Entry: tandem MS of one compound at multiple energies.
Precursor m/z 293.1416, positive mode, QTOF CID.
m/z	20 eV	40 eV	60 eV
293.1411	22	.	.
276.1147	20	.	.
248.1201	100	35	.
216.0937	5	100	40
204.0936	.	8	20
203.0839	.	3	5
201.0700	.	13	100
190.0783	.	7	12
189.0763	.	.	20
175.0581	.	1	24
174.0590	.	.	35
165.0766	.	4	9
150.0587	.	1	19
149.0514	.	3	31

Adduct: [M+H]+
Fragments: 276.1147 C14H15FN3O2+; 248.1201 C13H15FN3O+; 216.0937 C12H11FN3+; 204.0936 C11H11FN3+; 190.0783 C10H9FN3+; 174.0590 C10H7FN2+; 150.0587 C8H7FN2+; 149.0514 C8H6FN2+
Formula: C14H17FN4O2
Smiles: COC1CC(C(N)=O)N(c2nc3c(F)cccc3n2C)C1
